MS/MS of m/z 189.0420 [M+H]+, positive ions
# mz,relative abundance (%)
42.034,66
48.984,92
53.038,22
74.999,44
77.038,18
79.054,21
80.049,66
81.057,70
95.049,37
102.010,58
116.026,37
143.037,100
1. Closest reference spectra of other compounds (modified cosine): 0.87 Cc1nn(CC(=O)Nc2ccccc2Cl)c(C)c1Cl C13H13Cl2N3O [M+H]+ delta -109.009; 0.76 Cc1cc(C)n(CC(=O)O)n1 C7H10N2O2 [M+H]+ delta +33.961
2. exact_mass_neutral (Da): 188.0353
3. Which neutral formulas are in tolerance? C5H5FN4O3 (+0.8 ppm), C6H9N2O3P (-1.9 ppm), C7H9ClN2O2 (-2.8 ppm)
4. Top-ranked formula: C7H9ClN2O2
5. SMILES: Cc1nn(CC(=O)O)c(C)c1Cl
6. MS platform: Orbitrap ID-X
7. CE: NCE 60%
